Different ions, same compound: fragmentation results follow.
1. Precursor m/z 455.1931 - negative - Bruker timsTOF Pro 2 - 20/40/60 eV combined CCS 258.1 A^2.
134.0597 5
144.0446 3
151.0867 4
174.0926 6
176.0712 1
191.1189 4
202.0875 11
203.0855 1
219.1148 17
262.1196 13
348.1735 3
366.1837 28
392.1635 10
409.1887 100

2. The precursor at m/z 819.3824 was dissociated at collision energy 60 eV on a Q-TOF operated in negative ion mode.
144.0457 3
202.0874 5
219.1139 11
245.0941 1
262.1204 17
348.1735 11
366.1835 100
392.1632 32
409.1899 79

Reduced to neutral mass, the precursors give 410.1949 from 455.1931 as [M+HCOO]-, 410.1948 from 819.3824 as [2M-H]-.
formula: C22H26N4O4
fragments: from the [M+HCOO]- precursor, 409.1887 C22H25N4O4-, 366.1837 C21H24N3O3-, 262.1196 C13H16N3O3-, 219.1148 C12H15N2O2-, 202.0875 C12H12NO2-
name: 2-{4-[({[1-(2-ethyl-3-oxo-3,4-dihydro-2H-1,4-benzoxazin-7-yl)ethyl]carbamoyl}amino)methyl]phenyl}acetamide
smiles: CCC1Oc2cc(C(C)NC(=O)NCc3ccc(CC(N)=O)cc3)ccc2NC1=O
